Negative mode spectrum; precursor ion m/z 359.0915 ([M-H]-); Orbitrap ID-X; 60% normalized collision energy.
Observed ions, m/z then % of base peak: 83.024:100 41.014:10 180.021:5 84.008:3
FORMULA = C17H17ClN4O3
FRAGMENTS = 83.024 C3H3N2O-, 41.014 CHN2-
GROUPS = amide, benzene ring, indole, morpholine, aryl chloride
SMILES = Cc1nc(C2CN(C(=O)Cc3c[nH]c4ccc(Cl)cc34)CCO2)no1
